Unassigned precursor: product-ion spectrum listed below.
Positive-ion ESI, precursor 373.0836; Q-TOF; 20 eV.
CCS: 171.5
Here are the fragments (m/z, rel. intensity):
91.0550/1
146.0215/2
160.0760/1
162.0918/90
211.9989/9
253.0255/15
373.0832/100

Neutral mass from [M+H]+: 373.0836 - 1.0073 = 372.0763 Da.
Formula: C16H15F3N2O3S, +2.1 ppm, RDBE 9 (one of 169 candidates at 10 ppm).
Consistent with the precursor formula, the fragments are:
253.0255 C8H8F3N2O2S+, loss of C8H8O
211.9989 C6H5F3NO2S+, loss of C10H11NO
162.0918 C10H12NO+, loss of C6H4F3NO2S
Top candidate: 3-phenyl-4-{[6-(trifluoromethyl)pyridin-3-yl]sulfonyl}morpholine, C16H15F3N2O3S, SMILES O=S(=O)(c1ccc(C(F)(F)F)nc1)N1CCOCC1c1ccccc1
